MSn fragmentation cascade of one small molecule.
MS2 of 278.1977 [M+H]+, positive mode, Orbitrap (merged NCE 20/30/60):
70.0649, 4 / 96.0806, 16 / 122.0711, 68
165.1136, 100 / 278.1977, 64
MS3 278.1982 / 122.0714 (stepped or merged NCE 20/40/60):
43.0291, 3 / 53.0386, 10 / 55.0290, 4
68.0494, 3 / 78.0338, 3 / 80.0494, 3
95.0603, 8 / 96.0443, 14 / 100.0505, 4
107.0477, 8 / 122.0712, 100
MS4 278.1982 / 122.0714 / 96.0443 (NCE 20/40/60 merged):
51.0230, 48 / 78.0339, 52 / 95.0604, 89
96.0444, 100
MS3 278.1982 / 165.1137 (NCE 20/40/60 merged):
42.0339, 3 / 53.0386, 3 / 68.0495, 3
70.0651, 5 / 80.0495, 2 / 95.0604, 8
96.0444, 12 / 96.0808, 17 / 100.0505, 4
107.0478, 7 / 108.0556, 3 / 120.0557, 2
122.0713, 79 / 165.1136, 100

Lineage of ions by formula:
C14H24N5O+, minus C8H16N2O gives C6H8N3+
C14H24N5O+, minus C6H11NO gives C8H13N4+
formula: C14H23N5O
smiles: O=C(CN1CCC(c2ncn[nH]2)CC1)N1CCCCC1
